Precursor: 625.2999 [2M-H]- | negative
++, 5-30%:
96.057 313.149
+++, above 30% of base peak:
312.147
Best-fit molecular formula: C16H19N5O2. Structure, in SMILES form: O=C(NCc1cccc(N2CCCC2=O)c1)NCc1cc[nH]n1. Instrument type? Bruker timsTOF Pro 2. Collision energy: stepped 20/40/60 eV. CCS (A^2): 228.3.
